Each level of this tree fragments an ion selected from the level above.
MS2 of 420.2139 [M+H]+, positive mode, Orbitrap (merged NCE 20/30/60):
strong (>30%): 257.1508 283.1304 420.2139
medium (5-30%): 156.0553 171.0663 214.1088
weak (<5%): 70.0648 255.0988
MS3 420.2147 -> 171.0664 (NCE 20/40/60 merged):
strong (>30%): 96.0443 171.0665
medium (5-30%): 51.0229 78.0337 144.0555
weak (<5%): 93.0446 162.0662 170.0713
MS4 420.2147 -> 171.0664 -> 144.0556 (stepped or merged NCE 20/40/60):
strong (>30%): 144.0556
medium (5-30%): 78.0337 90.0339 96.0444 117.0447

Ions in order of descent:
C22H26N7O2+ -(C13H19N3O2)-> C9H7N4+ -(CHN)-> C8H6N3+
{"formula": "C22H25N7O2", "smiles": "COc1ccc(C)cc1NC(=O)N1CCN(c2ccc(Nc3ccccn3)nn2)CC1"}
